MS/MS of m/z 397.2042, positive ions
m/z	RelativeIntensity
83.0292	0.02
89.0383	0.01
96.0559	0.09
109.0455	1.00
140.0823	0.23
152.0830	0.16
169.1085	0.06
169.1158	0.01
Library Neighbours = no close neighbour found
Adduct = [M+H]+
Formula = C22H25FN4O2
Fragments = 140.0823 C6H10N3O+; 109.0455 C7H6F+; 96.0559 C4H6N3+
Smiles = CC(NCc1nnc2n1CCOCC2)c1ccc(OCc2ccc(F)cc2)cc1
Instrument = Bruker timsTOF Pro 2
Collision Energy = 60 eV
Ccs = 268.7
